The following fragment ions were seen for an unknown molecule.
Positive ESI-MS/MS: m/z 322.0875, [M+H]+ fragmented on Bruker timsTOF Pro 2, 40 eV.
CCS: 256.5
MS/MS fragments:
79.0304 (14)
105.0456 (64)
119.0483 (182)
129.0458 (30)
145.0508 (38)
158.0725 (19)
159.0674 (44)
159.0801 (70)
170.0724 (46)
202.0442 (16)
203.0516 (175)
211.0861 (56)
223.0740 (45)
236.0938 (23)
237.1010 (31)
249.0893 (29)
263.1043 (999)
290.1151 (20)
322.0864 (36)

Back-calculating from [M+H]+, 322.0875 - 1.0073 yields a neutral mass of 321.0802 Da.
71 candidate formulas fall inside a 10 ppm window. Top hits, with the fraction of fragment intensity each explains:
C12H20NO5PS +0.8 ppm, 100%
C15H11N7S +1.7 ppm, 100%
C12H12FN7OS -1.8 ppm, 100%
Candidate C15H11N7S preferred (+1.7 ppm, RDBE 14); candidates such as C12H20NO5PS achieve the same coverage only with more heteroatom kinds.
Main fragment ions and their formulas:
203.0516 C10H9N3S+, loss of C5H3N4
170.0724 C10H8N3+, loss of C5H4N4S
Structural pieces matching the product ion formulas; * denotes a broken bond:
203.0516 *Sc1cc(C)nc(-c2ccccn2)n1
170.0724 *c1cc(C)nc(-c2ccccn2)n1
It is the C15H11N7S compound drawn as Cc1cc(Sc2nc3ncccn3n2)nc(-c2ccccn2)n1.
